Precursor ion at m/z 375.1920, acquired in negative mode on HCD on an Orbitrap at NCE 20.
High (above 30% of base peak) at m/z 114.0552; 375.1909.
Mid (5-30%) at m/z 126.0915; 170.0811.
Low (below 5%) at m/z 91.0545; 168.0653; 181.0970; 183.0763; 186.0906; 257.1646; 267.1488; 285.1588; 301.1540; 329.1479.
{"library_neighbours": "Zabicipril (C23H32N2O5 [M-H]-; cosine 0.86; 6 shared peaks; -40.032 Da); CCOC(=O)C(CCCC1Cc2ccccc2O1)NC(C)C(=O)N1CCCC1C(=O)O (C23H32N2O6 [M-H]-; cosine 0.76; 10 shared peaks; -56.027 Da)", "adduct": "[M-H]-", "formula": "C20H28N2O5", "smiles": "CCOC(=O)C(CCc1ccccc1)NC(C)C(=O)N1CCCC1C(=O)O", "name": "enalapril"}
